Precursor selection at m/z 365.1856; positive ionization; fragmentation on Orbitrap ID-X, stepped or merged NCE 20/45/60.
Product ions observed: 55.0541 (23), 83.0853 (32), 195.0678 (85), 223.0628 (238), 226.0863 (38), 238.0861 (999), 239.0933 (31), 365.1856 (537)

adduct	[M+H]+
formula	C22H24N2O3
rdbe	12
groups	amide; methoxy; benzene ring
smiles	COc1ccc2oc(-c3ccc(CNC(=O)C4CCCCC4)cc3)nc2c1
